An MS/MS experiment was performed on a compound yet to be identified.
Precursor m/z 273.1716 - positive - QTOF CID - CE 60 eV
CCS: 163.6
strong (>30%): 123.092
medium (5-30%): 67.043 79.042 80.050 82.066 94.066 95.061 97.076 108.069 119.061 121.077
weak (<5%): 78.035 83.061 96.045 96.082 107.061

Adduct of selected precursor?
[M+H]+
Based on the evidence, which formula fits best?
C15H20N4O
Predicted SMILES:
CCN(C(=O)C(C)n1nc(C)cc1C)c1ccncc1
